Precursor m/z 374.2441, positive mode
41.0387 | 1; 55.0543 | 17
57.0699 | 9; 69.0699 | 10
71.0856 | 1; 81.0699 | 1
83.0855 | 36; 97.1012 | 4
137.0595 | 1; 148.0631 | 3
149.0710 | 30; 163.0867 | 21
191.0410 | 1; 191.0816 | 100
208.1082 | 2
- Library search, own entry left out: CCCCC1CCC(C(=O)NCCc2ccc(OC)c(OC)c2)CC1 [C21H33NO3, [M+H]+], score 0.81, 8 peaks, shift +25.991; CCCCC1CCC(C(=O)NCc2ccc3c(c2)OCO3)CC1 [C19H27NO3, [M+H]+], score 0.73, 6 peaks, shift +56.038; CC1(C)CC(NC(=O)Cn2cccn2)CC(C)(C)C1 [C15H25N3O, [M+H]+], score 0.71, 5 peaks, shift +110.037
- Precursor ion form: [M+H]+
- Neutral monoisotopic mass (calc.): 373.2365
- Anyone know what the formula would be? C21H31N3O3
- Hallmark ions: 57.0699 = butyl cation
- Write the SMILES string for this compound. COc1ccc2c(c1)n(CCN)c(=O)n2C(=O)C1CC(C)CCC1C(C)C
- Which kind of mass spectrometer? Orbitrap ID-X
- Which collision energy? NCE 60
